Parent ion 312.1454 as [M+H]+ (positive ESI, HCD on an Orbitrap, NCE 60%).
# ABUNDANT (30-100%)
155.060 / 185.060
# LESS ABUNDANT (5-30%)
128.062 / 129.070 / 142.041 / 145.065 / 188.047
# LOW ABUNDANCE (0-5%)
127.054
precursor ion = C16H18N5O2+
formula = C16H17N5O2
rdbe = 11
groups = amide; methoxy; benzene ring
smiles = CCCn1nnc(NC(=O)c2cc3ccccc3cc2OC)n1
